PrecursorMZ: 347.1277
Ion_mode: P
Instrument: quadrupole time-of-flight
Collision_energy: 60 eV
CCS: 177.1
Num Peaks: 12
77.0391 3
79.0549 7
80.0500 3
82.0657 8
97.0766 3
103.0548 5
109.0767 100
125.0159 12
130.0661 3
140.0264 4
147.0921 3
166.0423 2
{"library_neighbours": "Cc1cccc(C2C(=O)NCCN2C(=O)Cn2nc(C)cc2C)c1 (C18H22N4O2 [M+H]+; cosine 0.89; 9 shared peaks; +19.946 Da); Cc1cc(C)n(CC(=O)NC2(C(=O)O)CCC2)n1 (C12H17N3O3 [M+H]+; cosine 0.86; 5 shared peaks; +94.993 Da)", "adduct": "[M+H]+", "formula": "C17H19ClN4O2", "fragments": "125.0159 C7H6Cl+, 109.0767 C6H9N2+, 79.0549 C6H7+", "rdbe": "10", "smiles": "c1cccc(C2C(=O)NCCN2C(=O)Cn2nc(C)cc2C)c1Cl"}
